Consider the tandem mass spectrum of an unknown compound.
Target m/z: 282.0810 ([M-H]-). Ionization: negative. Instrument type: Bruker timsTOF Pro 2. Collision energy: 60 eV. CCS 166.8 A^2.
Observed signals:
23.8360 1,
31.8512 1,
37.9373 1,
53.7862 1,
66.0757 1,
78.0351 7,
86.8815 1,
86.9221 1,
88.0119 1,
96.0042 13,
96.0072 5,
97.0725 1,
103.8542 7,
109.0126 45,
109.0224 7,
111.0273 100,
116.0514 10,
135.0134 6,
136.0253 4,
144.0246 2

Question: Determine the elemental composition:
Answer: C13H17NO4S
Question: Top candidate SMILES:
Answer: Cc1cc(C(=O)N2CCOCC2CC(=O)O)c(C)s1
